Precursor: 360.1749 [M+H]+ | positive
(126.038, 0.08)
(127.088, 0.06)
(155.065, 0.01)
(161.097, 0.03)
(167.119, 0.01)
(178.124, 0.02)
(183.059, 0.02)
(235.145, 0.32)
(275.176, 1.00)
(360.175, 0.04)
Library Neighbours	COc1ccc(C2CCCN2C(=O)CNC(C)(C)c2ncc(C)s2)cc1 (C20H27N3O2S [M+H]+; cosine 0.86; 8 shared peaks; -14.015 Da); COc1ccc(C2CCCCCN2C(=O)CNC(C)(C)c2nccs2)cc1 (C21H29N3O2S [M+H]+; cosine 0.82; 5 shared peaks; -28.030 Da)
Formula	C19H25N3O2S
Fragments	275.176 C16H23N2O2+, 235.145 C13H19N2O2+, 161.097 C11H13O+, 127.088 C6H11N2O+, 126.038 C6H8NS+
Smiles	COc1ccc(C2CCCN2C(=O)CNC(C)(C)c2nccs2)cc1
Instrument	Bruker timsTOF Pro 2
Collision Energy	20 eV
Ccs	183.3
